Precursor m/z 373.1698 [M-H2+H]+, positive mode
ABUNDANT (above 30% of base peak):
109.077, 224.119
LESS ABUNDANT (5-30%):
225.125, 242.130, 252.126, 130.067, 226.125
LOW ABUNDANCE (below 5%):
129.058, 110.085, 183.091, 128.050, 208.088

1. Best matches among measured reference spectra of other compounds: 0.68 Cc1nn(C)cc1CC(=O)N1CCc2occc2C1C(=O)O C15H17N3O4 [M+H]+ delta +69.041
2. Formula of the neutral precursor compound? C19H26N4O2S
3. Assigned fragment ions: 224.119 C14H14N3+; 130.067 C9H8N+; 129.058 C9H7N+; 110.085 C6H10N2+; 109.077 C6H9N2+
4. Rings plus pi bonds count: 9
5. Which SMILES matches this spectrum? Cc1cc(CN2CCc3cc(S(=O)(=O)N4CCCCC4)ccc32)n(C)n1
6. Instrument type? Bruker timsTOF Pro 2
7. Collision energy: 40 eV
8. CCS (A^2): 200.6
